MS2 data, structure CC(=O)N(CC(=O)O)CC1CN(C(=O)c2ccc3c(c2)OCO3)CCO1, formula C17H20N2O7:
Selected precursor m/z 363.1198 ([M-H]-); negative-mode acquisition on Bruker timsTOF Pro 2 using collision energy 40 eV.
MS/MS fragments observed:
big peaks (over 30%) | 72.045 [C3H6NO-], 121.029 [C7H5O2-], 165.019, 208.061 [C10H10NO4-], 263.104 [C13H15N2O4-], 321.108 [C15H17N2O6-]
mid-size peaks (5 to 30%) | 91.018 [C6H3O-], 206.045 [C10H8NO4-]
small peaks (up to 5%) | 112.040 [C5H6NO2-], 159.032, 222.043
Ion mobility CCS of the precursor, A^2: 250.8
